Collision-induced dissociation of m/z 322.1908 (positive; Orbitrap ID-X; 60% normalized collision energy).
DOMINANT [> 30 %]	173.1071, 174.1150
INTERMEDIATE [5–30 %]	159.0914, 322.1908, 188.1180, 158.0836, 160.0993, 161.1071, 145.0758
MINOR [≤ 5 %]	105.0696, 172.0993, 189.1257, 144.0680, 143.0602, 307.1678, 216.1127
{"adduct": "[M+H]+", "neutral_mass": "321.1841", "precursor_ion": "C20H24N3O+", "fragments": "188.1180 C11H14N3+; 174.1150 C11H14N2+; 173.1071 C11H13N2+; 159.0914 C10H11N2+; 158.0836 C10H10N2+", "formula": "C20H23N3O", "rdbe": "11", "groups": "amide, benzene ring, imidazole", "smiles": "Cn1c(CC)nc2cc(CNC(=O)Cc3ccccc3C)ccc21", "name": "N-[(2-ETHYL-1-METHYL-1H-1,3-BENZODIAZOL-5-YL)METHYL]-2-(2-METHYLPHENYL)ACETAMIDE"}
